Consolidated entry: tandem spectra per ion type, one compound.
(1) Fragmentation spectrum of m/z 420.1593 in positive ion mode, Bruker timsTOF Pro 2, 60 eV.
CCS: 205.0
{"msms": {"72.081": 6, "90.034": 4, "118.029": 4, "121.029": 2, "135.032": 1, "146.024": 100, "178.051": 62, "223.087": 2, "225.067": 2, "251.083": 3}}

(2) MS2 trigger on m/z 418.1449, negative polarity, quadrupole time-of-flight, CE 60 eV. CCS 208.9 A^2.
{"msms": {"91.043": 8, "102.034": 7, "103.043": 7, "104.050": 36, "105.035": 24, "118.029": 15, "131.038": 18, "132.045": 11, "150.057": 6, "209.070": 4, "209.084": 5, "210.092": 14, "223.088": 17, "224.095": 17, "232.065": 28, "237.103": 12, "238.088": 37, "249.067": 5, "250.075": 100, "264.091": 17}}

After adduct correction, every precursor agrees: 419.1520 from 420.1593 as [M+H]+; 419.1522 from 418.1449 as [M-H]-.
1. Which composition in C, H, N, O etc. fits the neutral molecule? C20H25N3O5S
2. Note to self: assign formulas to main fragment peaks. from the [M+H]+ precursor, 178.051 C9H8NO3+, 146.024 C8H4NO2+, 118.029 C7H4NO+, 90.034 C6H4N+, 72.081 C4H10N+
3. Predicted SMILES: CCN(CC)S(=O)(=O)c1ccc(C)c(NC(=O)c2ccc(NC(=O)OC)cc2)c1
